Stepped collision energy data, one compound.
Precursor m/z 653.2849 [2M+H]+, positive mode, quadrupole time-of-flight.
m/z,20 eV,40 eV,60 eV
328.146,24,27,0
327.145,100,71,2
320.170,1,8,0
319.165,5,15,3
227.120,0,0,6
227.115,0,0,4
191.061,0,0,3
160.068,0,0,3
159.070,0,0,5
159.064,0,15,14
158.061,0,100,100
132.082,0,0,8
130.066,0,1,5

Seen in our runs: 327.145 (C17H19N4O3+) tops the low-energy scan, 158.061 (C10H8NO+) tops the high-energy scan.
1. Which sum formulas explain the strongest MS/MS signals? 327.145 C17H19N4O3+; 158.061 C10H8NO+
2. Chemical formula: C17H18N4O3
3. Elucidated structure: Cn1ccc2c(C(=O)NC3COCC3Oc3cn[nH]c3)cccc21
